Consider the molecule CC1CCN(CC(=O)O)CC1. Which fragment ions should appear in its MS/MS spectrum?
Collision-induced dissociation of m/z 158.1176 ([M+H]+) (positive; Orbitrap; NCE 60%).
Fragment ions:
112.1118 (65, C7H14N+), 86.0032 (17), 80.0243 (21), 70.0648 (100, C4H8N+), 69.0695 (57, C5H9+), 65.0008 (17), 55.0540 (22, C4H7+), 44.0493 (44, C2H6N+), 42.0337 (18, C2H4N+)
